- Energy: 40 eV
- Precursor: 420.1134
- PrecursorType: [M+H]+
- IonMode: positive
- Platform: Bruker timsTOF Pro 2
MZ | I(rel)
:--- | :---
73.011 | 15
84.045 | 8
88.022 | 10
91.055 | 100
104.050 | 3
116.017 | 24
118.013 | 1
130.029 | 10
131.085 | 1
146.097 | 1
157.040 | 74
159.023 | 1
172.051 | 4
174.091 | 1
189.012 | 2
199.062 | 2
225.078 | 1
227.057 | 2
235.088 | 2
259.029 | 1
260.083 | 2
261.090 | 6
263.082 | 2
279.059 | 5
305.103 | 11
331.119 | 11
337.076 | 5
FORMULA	C21H17N5O3S
NAME	2-benzyl-4-{5-[(2-oxopyrrolidin-3-yl)sulfanyl]-1,3,4-oxadiazol-2-yl}-1,2-dihydrophthalazin-1-one
SMILES	O=C1NCCC1Sc1nnc(-c2nn(Cc3ccccc3)c(=O)c3ccccc23)o1
